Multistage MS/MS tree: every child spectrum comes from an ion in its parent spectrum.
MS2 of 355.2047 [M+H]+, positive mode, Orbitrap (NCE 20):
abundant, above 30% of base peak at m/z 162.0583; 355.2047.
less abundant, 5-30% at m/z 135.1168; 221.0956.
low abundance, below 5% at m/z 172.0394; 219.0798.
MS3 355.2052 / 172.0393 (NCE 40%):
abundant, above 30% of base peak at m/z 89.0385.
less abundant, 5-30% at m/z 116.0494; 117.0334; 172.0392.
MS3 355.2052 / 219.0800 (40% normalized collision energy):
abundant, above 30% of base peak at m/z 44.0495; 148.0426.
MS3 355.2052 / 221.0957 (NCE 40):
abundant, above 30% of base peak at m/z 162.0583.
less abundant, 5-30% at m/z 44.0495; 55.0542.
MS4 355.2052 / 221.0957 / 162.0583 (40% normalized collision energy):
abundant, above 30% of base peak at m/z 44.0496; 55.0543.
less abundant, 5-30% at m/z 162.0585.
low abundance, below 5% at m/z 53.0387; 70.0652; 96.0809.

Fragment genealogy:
C18H31N2O3S+, minus C10H16 gives C8H15N2O3S+
C18H31N2O3S+, minus C10H14 gives C8H17N2O3S+, minus C2H5NO gives C6H12NO2S+
1. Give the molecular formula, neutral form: C18H30N2O3S
2. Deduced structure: CN(CC(=O)N(C)C1C2CC3CC(C2)CC1C3)C1CCS(=O)(=O)C1
